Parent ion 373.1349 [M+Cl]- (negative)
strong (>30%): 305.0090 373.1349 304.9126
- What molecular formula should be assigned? C17H26N2O3S
- MS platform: Orbitrap ID-X
- Energy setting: NCE 15
